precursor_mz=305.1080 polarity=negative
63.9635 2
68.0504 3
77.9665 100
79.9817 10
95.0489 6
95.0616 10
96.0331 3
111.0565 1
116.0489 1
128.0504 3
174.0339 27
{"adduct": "[M-H]-", "neutral_mass": "306.1150", "formula": "C14H18N4O2S", "fragments": "174.0339 C5H8N3O2S-; 95.0616 C5H7N2-; 79.9817 H2NO2S-; 77.9665 NO2S-", "groups": "primary amine, sulfonamide, benzene ring, pyrazole", "smiles": "Cc1cnn(C)c1S(=O)(=O)NC1Cc2ccccc2C1N", "instrument": "Bruker timsTOF Pro 2", "collision_energy": "60 eV", "ccs": "167.2"}
